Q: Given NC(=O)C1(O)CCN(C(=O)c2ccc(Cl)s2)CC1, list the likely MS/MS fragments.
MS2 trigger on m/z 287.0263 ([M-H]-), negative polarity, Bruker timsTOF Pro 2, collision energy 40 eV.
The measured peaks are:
251.0490 28 C11H11N2O3S-
233.0396 2 C11H9N2O2S-
206.0352 13
206.0280 100 C10H8NO2S-
164.0196 2
159.9603 4
156.0489 2
152.0187 3 C7H6NOS-
150.0011 3 C7H4NOS-
146.0243 2
143.0851 6
143.0825 23 C6H11N2O2-
116.9567 46 C4H2ClS-
108.9765 21 C5HOS-
96.0464 3 C5H6NO-
80.9808 68 C4HS-
